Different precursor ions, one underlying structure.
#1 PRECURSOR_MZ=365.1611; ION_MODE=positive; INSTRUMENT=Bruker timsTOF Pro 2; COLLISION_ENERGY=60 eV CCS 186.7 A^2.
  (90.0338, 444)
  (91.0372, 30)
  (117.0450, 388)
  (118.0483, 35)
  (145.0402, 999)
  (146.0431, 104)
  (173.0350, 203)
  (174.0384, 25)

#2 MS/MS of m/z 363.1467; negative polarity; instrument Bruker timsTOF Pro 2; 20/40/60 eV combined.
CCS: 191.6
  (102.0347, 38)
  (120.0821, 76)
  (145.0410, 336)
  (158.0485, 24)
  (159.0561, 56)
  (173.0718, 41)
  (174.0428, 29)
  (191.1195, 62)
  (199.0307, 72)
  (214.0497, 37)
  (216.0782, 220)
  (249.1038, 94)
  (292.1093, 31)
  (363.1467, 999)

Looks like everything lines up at 364.1538 from 365.1611 as [M+H]+; 364.1540 from 363.1467 as [M-H]- neutral.
1. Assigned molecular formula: C20H20N4O3
2. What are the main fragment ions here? from the [M-H]- precursor, 216.0782 C11H10N3O2-; 191.1195 C11H15N2O-; 173.0718 C10H9N2O-; 145.0410 C8H5N2O-; 120.0821 C8H10N-
3. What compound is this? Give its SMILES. Cc1ccc(C)c(NC(=O)CN(C)C(=O)c2n[nH]c(=O)c3ccccc23)c1
4. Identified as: N-(2,5-dimethylphenyl)-2-[N-methyl-1-(4-oxo-3,4-dihydrophthalazin-1-yl)formamido]acetamide
